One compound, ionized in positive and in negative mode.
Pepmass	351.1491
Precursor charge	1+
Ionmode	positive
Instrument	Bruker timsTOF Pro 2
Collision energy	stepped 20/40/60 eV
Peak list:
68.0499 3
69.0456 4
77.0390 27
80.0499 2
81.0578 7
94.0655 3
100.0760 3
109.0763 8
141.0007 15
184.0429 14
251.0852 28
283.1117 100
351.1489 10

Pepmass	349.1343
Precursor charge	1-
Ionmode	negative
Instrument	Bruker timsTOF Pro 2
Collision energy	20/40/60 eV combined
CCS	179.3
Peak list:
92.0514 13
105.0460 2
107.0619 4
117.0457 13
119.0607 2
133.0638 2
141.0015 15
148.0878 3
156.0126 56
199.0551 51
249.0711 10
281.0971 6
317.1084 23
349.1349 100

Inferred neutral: 350.1418 from 351.1491 as [M+H]+, 350.1416 from 349.1343 as [M-H]-
FORMULA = C16H22N4O3S
FRAGMENTS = from the [M+H]+ precursor, 283.1117 C13H19N2O3S+; 251.0852 C12H15N2O2S+; 184.0429 C8H10NO2S+; 141.0007 C6H5O2S+; 77.0390 C6H5+
SMILES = c1c[nH]c(C2CC(OC)CN2CCNS(=O)(=O)c2ccccc2)n1
NAME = N-{2-[(4R)-2-(1H-imidazol-2-yl)-4-methoxypyrrolidin-1-yl]ethyl}benzenesulfonamide
